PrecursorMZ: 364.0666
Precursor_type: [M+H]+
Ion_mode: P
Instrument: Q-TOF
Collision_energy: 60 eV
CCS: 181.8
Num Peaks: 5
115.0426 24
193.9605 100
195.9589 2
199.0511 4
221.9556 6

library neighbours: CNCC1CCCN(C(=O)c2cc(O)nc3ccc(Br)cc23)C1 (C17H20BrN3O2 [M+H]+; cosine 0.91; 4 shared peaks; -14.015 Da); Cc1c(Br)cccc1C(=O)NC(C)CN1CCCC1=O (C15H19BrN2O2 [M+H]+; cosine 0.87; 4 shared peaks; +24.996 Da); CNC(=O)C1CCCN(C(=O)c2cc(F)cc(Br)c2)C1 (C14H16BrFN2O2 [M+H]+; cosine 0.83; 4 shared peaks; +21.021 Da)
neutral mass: 363.0582
formula: C16H18BrN3O2
smiles: CNC1CCCN(C(=O)c2cc(O)nc3ccc(Br)cc23)C1
